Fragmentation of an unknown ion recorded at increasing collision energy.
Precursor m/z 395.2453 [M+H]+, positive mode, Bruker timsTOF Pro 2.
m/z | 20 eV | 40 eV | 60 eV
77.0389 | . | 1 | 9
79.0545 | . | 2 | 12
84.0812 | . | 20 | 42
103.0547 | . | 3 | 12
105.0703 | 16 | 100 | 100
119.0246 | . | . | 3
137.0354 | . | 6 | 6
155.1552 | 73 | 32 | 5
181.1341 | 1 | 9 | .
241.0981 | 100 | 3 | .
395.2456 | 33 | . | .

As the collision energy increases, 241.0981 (C14H13N2O2+) gives way to 105.0703 (C8H9+) as the dominant ion.
1. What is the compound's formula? C23H30N4O2
2. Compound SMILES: O=C(Nc1ccc(OCCc2ccccc2)nc1)N1CCC(CN2CCCC2)C1
